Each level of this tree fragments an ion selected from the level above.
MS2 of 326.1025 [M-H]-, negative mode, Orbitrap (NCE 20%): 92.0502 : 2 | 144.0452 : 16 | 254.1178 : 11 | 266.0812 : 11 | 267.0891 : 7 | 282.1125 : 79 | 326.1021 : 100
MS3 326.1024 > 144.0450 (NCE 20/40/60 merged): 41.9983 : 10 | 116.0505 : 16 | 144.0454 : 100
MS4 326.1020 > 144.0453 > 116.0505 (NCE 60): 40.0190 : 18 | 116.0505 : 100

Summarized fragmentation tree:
C18H16NO5- -(C9H10O4)-> C9H6NO- -(CO)-> C8H6N-
1. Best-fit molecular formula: C18H17NO5
2. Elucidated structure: COc1ccc(C=CC(=O)Nc2ccccc2C(=O)O)cc1OC
3. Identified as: tranilast
